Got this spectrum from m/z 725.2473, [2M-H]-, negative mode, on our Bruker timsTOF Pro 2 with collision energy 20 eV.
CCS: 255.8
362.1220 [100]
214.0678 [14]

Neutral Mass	363.1282
Formula	C19H19F2NO4
Rdbe	10
Smiles	COc1ccccc1CC(=O)N(CCC(=O)O)Cc1cccc(F)c1F
